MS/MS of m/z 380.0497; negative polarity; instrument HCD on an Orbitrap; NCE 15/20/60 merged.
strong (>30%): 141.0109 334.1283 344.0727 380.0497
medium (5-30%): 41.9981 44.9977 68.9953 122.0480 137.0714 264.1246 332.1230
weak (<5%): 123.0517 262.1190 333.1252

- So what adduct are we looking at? [M+Cl]-
- Neutral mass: 345.0802
- Candidate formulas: C15H20ClNO4S (+0.4 ppm), C10H17F2N3O6S (-0.9 ppm), C8H15Cl2F2N9 (+2.2 ppm), C11H21FNO6PS (-2.4 ppm); 44 CHNOPSFCl formulas within 5 ppm
- What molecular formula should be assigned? C15H20ClNO4S
- Major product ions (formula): 344.0727 C15H19ClNO4S-, 141.0109 C7H6ClO-, 41.9981 CNO-
- What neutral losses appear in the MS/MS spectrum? ClH (hydrogen chloride) to 344.0727
- Characteristic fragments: 41.9981 = cyanate
- How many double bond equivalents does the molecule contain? 6
- Structure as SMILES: Cc1ccc(Cl)c(OC(C)C(=O)NC2CCS(=O)(=O)CC2)c1
